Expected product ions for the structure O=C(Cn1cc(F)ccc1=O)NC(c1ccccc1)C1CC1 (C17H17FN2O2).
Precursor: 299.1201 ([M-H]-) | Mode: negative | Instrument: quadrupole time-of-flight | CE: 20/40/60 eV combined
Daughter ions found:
major (over 30%): 106.0296 [C6H4NO-], 126.0360 [C6H5FNO-], 299.1204 [C17H16FN2O2-] | moderate (5 to 30%): 78.0343 [C5H4N-], 99.0255, 112.0204 [C5H3FNO-] | minor (up to 5%): 98.0170
CCS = 172.2
